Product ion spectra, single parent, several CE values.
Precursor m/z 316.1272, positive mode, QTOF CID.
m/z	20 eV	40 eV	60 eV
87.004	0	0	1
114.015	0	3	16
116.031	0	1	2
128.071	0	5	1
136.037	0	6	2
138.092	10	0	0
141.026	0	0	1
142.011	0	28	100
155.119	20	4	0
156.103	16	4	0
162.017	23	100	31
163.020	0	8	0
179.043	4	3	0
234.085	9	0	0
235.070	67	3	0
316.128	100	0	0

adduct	[M+H]+
fragments	162.017 C6H3F3NO+; 155.119 C8H15N2O+; 114.015 C5H2F2N+
formula	C14H16F3N3O2
smiles	C(F)(F)(F)c1cc(C(=O)N2CC(NC(=O)C3CCC3)C2)c[nH]1
